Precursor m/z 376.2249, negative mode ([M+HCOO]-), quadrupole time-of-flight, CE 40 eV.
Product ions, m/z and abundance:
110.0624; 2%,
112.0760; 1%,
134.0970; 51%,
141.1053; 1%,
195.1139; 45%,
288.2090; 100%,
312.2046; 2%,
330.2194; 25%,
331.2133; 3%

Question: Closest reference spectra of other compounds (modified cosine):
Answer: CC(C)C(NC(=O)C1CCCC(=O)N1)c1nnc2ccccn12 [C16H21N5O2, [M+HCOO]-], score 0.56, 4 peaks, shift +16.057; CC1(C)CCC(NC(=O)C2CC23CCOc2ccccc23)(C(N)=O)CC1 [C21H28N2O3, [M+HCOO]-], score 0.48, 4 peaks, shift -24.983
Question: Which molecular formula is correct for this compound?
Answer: C19H29N3O2
Question: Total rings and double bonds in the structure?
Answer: 7
Question: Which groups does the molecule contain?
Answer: amide, pyridine
Question: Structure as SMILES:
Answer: CC(=O)NC(CC1CCC1)C(=O)NCC(C)(C)c1ncccc1C
